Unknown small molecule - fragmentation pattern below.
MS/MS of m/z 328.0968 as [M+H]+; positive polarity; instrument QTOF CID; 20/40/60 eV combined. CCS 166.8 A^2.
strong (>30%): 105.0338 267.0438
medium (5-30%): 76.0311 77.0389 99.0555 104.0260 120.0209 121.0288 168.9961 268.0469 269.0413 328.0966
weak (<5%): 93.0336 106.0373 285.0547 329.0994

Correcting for [M+H]+, the parent compound comes out at 328.0968 - 1.0073 = 327.0895 Da.
Formula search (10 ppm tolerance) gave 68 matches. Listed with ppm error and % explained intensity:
C12H15FN5O3P -0.4 ppm, 90%
C13H15ClFN5O2 -0.9 ppm, 89%
C11H11F2N7O3 +1.2 ppm, 80%
C13H17N3O5S +1.9 ppm, 90%
C16H14ClN5O +2.6 ppm, 79%
Coverage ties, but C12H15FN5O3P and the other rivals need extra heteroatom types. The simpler C13H17N3O5S is right (+1.9 ppm; RDBE 7).
What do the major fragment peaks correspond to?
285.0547 C11H13N2O5S+, loss of C2H5N
267.0438 C11H11N2O4S+, loss of C2H7NO
168.9961 C7H5O3S+, loss of C6H13N3O2
105.0338 C7H5O+, loss of C6H13N3O4S; benzoyl
99.0555 C4H7N2O+, loss of C9H11NO4S
77.0389 C6H5+, loss of C7H13N3O5S; phenyl
76.0311 C6H4+, loss of C7H14N3O5S
Here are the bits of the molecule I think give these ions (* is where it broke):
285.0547 *C(=O)CN(*)S(=O)(=O)c1cccc(C(=O)N(C)OC)c1
267.0438 *C(=O)c1cccc(S(=O)(=O)N2CCNC(=O)C2)c1
168.9961 *C(=O)c1cccc(S(*)(=O)=O)c1
105.0338 *C(=O)c1cccc(*)c1
Pretty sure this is N-methoxy-N-methyl-3-[(3-oxopiperazin-1-yl)sulfonyl]benzamide, C13H17N3O5S, SMILES CON(C)C(=O)c1cccc(S(=O)(=O)N2CCNC(=O)C2)c1.
